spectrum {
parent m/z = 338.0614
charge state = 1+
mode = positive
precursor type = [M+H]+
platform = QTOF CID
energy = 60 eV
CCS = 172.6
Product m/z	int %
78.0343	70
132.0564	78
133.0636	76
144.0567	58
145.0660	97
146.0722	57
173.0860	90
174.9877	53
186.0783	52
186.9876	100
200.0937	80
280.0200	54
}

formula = C13H16BrN5O
smiles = COC1CN(c2cc(-n3nc(C)c(Br)c3C)ncn2)C1
